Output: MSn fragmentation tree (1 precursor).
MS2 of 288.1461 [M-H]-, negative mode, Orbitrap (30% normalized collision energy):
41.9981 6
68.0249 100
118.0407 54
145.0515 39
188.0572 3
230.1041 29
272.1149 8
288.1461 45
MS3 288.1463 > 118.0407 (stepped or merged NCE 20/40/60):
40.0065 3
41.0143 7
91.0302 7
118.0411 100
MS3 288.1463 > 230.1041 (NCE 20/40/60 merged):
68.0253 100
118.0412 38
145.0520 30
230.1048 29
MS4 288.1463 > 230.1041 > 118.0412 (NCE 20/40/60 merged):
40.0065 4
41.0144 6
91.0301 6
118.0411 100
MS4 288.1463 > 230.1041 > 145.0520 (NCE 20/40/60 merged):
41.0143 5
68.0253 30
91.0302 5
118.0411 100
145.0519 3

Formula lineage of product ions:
C14H18N5O2- -(C3H6O)-> C11H12N5O- -(C4H7NO)-> C7H5N4-
formula: C14H19N5O2
smiles: CC(C)(O)C(C)(C)NC(=O)c1ccc(-n2cncn2)nc1
